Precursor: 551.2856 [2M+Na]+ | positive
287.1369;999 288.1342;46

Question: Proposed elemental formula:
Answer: C14H20N2O3
Question: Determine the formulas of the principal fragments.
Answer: 287.1369 C14H20N2NaO3+
Question: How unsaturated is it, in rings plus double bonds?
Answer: 6
Question: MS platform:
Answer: Bruker timsTOF Pro 2
Question: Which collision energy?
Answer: 20 eV
Question: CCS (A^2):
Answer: 241.6
